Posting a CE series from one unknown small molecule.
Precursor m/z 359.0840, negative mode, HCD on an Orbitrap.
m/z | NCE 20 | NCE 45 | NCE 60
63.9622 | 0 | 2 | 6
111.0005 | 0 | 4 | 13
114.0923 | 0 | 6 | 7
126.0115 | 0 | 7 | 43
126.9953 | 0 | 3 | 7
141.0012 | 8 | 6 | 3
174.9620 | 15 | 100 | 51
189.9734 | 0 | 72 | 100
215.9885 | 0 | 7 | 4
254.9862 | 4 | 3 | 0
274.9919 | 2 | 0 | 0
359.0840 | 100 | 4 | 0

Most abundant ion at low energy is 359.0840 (C15H20ClN2O4S-); at high energy it is 189.9734 (C6H5ClNO2S-).
Ionized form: [M-H]-. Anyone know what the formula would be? C15H21ClN2O4S. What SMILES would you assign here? CC(NS(=O)(=O)c1ccc(Cl)cc1)C(=O)NCC1(O)CCCC1.
